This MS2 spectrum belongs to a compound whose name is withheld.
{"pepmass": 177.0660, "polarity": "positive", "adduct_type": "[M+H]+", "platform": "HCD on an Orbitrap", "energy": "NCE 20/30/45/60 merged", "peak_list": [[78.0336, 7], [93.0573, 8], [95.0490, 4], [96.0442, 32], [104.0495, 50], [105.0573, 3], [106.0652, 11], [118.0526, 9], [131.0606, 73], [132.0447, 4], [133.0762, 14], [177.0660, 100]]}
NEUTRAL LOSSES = CO2 (carbon dioxide) to 133.0762; CH2O2 (formic acid (or H2O + CO)) to 131.0606
FORMULA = C9H8N2O2
RDBE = 7
GROUPS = carboxylic acid, pyridine, pyrazole
SMILES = O=C(O)Cc1cnn2ccccc12
